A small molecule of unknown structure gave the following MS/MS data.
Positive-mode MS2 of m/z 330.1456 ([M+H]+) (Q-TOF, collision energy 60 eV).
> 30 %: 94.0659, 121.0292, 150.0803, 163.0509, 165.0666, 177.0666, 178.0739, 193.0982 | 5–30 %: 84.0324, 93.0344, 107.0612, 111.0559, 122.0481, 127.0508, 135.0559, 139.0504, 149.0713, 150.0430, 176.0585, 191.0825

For [M+H]+ the neutral molecule weighs 330.1456 - 1.0073 = 329.1383.
Against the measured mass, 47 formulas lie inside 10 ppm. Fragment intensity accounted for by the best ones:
C10H19N9O2S +0.2 ppm, 100%
C14H20FN3O5 -1.1 ppm, 100%
C17H19N3O4 +2.3 ppm, 100%
C12H20ClN7O2 +4.9 ppm, 100%
C11H20N7O3P +5.5 ppm, 100%
Tie-break: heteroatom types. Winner C17H19N3O4 (+2.3 ppm, RDBE 10); runner-up C10H19N9O2S needs more element kinds.
Fragment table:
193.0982 C10H13N2O2+, loss of C7H7NO2
177.0666 C9H9N2O2+, loss of C8H11NO2
165.0666 C8H9N2O2+, loss of C9H11NO2
163.0509 C8H7N2O2+, loss of C9H13NO2
150.0803 C8H10N2O+, loss of C9H10NO3
121.0292 C7H5O2+, loss of C10H15N3O2
94.0659 C6H8N+, loss of C11H12N2O4
Substructure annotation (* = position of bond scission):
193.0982 *C1(c2ncc(OC)c(=O)[nH]2)CCCC1
177.0666 *Oc1cnc(C2(*)CCCC2)[nH]c1=O
121.0292 *C(=O)c1ccccc1O
In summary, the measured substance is COc1cnc(C2(NC(=O)c3ccccc3O)CCCC2)[nH]c1=O, of composition C17H19N3O4.
